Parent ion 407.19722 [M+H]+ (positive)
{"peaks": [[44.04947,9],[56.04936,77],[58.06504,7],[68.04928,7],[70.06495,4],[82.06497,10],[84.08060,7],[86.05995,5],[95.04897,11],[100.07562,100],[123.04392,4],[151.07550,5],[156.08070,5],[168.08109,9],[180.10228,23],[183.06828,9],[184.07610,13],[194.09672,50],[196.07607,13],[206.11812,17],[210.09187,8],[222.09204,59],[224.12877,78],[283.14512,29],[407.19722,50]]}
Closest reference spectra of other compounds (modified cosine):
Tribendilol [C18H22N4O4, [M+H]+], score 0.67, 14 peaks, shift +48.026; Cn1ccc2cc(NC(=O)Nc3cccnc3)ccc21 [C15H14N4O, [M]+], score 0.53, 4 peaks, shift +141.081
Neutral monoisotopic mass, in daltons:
406.1893
Formula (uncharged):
C24H26N2O4
Proposed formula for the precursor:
C24H27N2O4+
Main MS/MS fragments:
224.12877 C12H18NO3+; 100.07562 C5H10NO+; 56.04936 C3H6N+
Into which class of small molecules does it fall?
Carbazoles
Annotated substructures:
alcohol; methoxy; secondary amine; benzene ring; indole
Enter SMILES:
COc1ccccc1OCCNCC(O)COc1cccc2[nH]c3ccccc3c12
Common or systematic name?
carvedilol
Instrument:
Orbitrap ID-X
Which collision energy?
NCE 20/30/60 merged
